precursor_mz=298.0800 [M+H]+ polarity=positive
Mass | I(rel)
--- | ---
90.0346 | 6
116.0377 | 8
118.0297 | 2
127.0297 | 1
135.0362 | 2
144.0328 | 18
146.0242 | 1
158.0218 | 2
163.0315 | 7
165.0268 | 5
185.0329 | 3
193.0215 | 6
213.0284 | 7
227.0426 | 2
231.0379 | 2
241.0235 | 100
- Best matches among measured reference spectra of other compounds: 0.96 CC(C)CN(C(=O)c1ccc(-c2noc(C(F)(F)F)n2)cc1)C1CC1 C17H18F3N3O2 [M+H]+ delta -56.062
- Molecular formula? C13H10F3N3O2
- What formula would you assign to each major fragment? 241.0235 C10H4F3N2O2+, 213.0284 C9H4F3N2O+, 185.0329 C8H4F3N2+
- Resolved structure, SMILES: O=C(c1ccc(-c2noc(C(F)(F)F)n2)cc1)N1CCC1
- Annotated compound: 3-[4-(azetidine-1-carbonyl)phenyl]-5-(trifluoromethyl)-1,2,4-oxadiazole
- Instrument: Bruker timsTOF Pro 2
- Energy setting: 40 eV
- CCS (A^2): 166.3
